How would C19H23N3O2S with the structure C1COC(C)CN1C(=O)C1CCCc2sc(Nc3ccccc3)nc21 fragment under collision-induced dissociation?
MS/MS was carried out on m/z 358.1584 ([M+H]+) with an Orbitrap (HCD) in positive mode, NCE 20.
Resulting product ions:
weak (<5%): 102.0907 [C5H12NO+], 266.1078 [C13H18N2O2S+] | medium (5-30%): 257.0741 [C14H13N2OS+] | strong (>30%): 358.1579 [C19H24N3O2S+], 229.0792 [C13H13N2S+]
